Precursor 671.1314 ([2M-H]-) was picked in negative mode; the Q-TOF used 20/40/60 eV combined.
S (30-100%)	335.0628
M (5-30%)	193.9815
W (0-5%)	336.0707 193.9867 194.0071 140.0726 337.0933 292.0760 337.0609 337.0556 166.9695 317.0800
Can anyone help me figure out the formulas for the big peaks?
335.0628 C16H16ClN2O2S-
Empirical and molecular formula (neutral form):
C16H17ClN2O2S
Which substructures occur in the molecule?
carboxylic acid; tertiary amine; benzene ring; piperidine; thiazole; aryl chloride
Report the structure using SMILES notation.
O=C(O)C1CCN(Cc2nc(-c3cccc(Cl)c3)cs2)CC1
